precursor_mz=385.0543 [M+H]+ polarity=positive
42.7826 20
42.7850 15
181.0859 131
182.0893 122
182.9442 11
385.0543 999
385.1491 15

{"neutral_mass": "384.0473", "formula": "C19H17BrN2O2", "groups": "amide; lactam; benzene ring; aryl bromide", "smiles": "C1(=O)CCc2cc(NC(=O)c3ccccc3Br)cc3c2N1CCC3", "instrument": "Orbitrap ID-X", "collision_energy": "NCE 20%"}
